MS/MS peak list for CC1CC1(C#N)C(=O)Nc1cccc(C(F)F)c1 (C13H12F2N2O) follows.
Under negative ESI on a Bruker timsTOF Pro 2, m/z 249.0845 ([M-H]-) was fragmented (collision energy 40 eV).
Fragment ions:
74.004 [93],
80.051 [307],
102.035 [1000],
120.025 [65],
122.040 [467],
128.014 [207],
142.047 [522],
168.026 [92]
